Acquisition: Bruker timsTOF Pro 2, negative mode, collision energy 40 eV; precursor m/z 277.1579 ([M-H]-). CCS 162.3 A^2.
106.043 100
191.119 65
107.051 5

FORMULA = C15H22N2O3
FRAGMENTS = 191.119 C11H15N2O-, 107.051 C7H7O-, 106.043 C7H6O-
RDBE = 6
SMILES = CCC(C(=O)O)N1CCN(Cc2cccc(O)c2)CC1
